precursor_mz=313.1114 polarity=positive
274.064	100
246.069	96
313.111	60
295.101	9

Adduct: [M+H]+
Formula: C16H16N4OS
Fragments: 295.101 C16H15N4S+
Neutral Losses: H2O (water) to 295.101
Class: Organoheterocyclic compounds > Pyrazolopyrimidines > Pyrazolo1,5-apyrimidines
Smiles: CCc1cc(C(=O)NC2CC2)nc2cc(-c3ccsc3)nn12
Name: N-CYCLOPROPYL-7-ETHYL-2-(THIOPHEN-3-YL)PYRAZOLO[1,5-A]PYRIMIDINE-5-CARBOXAMIDE
Instrument: Orbitrap ID-X
Collision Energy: 20% (normalized)
